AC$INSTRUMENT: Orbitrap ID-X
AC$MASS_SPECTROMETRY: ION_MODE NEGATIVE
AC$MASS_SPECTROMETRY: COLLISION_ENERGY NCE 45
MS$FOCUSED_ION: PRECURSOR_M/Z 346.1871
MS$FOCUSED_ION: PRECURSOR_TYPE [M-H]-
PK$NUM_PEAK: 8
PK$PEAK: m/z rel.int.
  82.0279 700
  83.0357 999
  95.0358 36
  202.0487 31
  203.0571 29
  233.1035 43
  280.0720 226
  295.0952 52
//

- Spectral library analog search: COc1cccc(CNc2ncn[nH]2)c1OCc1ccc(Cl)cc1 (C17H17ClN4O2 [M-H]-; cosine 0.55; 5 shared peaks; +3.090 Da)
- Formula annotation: C17H25N5O3
- SMILES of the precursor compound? CCOc1cc(CNc2ncn[nH]2)ccc1OCC(=O)NC(C)(C)C
